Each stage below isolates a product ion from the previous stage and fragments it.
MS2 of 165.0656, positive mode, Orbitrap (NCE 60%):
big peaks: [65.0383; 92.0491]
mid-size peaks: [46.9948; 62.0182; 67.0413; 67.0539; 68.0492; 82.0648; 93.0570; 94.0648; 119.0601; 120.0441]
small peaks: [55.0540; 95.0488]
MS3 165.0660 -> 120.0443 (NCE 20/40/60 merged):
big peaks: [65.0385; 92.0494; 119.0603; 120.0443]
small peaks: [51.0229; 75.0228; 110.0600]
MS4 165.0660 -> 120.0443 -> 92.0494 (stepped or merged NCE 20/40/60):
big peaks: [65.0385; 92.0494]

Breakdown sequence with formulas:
C8H9N2O2+ -(CH3NO)-> C7H6NO+ -(CO)-> C6H6N+
{"adduct": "[M+H]+", "formula": "C8H8N2O2", "smiles": "O=C(O)c1cncnc1C1CC1"}
